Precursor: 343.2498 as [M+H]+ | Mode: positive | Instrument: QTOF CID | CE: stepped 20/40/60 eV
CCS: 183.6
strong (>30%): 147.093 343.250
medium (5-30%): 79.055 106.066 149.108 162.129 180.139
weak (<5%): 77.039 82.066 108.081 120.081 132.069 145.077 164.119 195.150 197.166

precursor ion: C20H31N4O+
formula: C20H30N4O
smiles: Cc1ncc2c(n1)CCCC2NC(=O)C1CCCC1C1CCNCC1
